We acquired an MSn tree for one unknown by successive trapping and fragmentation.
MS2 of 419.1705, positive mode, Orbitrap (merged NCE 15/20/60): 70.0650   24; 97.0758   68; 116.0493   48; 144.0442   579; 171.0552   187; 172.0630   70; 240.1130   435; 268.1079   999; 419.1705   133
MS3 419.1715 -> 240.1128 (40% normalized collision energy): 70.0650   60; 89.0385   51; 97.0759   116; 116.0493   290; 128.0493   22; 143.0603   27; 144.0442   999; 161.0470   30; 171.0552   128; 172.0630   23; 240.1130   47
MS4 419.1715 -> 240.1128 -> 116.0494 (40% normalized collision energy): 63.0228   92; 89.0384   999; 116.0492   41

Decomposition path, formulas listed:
C23H23N4O4+ -(C9H9NO3)-> C14H14N3O+ -(C6H8N2O)-> C8H6N+
Adduct: [M+H]+
Formula: C23H22N4O4
Smiles: CCCc1nnc(-c2cc3ccccc3n2CC(=O)Nc2ccc3c(c2)OCCO3)o1
